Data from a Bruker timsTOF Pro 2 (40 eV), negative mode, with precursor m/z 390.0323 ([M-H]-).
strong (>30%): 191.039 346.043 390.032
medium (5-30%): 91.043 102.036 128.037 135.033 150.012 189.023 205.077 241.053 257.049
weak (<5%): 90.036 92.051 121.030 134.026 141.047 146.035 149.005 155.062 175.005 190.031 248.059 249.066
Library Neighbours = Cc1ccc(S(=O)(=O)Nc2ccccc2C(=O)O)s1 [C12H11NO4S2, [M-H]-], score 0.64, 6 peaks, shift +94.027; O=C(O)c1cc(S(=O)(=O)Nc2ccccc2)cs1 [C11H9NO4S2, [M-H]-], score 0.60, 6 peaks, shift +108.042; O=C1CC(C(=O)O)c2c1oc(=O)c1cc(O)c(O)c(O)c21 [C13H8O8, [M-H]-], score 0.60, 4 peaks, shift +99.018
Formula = C17H14ClN3O4S
Precursor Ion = C17H13ClN3O4S-
Fragments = 346.043 C16H13ClN3O2S-; 155.062 C10H7N2-; 102.036 C7H4N-; 91.043 C6H5N-
Groups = carboxylic acid, aniline nitrogen, sulfonamide, benzene ring, pyrazole, aryl chloride
Smiles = Cc1c(S(=O)(=O)Nc2ccc(C(=O)O)cc2)cnn1-c1ccccc1Cl
